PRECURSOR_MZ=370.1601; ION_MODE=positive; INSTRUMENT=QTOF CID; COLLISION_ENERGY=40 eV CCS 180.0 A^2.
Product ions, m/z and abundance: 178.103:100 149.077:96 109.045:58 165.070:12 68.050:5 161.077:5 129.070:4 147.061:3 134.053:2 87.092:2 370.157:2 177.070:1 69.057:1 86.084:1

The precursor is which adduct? [M+H]+
What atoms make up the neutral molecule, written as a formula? C17H24FN3O3S
SMILES: O=S(C)(=O)N1CCN(C(=O)CN2CCCC2c2ccc(F)cc2)CC1
